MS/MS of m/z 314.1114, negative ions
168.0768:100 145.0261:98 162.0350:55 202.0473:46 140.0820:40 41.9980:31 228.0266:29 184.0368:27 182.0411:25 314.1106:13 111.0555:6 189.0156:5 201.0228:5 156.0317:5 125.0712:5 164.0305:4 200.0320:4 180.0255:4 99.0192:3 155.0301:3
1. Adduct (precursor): [M-H]-
2. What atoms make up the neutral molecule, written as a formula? C14H16F3N3O2
3. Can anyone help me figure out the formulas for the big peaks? 145.0261 C7H4F3-, 140.0820 C6H10N3O-, 41.9980 CNO-
4. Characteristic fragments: 41.9980 = cyanate
5. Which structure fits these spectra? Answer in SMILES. O=C(CNC(=O)c1cccc(C(F)(F)F)c1)NC1CCNC1
6. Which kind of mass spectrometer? Orbitrap ID-X
7. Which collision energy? NCE 45
